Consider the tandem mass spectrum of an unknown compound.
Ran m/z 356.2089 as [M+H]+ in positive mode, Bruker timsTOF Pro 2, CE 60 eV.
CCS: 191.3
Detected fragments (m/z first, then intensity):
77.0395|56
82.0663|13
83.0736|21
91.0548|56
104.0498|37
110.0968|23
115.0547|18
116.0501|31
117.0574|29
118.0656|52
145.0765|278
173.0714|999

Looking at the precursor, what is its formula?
C19H26N5O2+
Loss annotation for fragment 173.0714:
C9H17N3O
What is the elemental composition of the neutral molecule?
C19H25N5O2
Functional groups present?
amide, lactam, tertiary amine, pyridine, pyrrolidine, pyrazole
Which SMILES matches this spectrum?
Cc1ccc2c(C(=O)NC3(C)CCN(C4CCNC4=O)C3)cnn2c1C
What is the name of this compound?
6,7-dimethyl-N-{3-methyl-2'-oxo-[1,3'-bipyrrolidin]-3-yl}pyrazolo[1,5-a]pyridine-3-carboxamide
